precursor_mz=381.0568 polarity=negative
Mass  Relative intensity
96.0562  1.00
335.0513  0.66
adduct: [M+HCOO]-
formula: C14H17BrN4O
groups: amide, benzene ring, aryl bromide
smiles: Cc1nc(C)n(CC(C)C(=O)Nc2ccc(Br)cc2)n1
name: N-(4-bromophenyl)-3-(3,5-dimethyl-1H-1,2,4-triazol-1-yl)-2-methylpropanamide
instrument: Orbitrap ID-X, MSn scans merged into one pseudo-MS2
collision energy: NCE 15/20/40/60 merged
